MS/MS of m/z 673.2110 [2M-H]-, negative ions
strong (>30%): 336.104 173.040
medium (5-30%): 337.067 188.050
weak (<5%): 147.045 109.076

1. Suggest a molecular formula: C15H19N3O4S
2. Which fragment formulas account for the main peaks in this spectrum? 188.050 C6H10N3O2S-, 147.045 C9H7O2-
3. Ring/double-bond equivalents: 8
4. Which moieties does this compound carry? carboxylic acid, sulfonamide, benzene ring, imidazole
5. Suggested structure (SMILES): n1c(S(=O)(=O)NC(Cc2ccccc2)C(=O)O)cn(CC)c1C
6. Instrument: Bruker timsTOF Pro 2
7. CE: 20/40/60 eV combined
8. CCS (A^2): 254.8
